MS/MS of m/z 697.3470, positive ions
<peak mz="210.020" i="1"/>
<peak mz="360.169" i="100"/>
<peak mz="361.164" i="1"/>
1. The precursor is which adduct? [2M+Na]+
2. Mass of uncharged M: 337.1790
3. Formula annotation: C20H23N3O2
4. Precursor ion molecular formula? C40H46N6NaO4+
5. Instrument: Bruker timsTOF Pro 2
6. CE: 40 eV
7. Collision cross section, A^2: 255.8
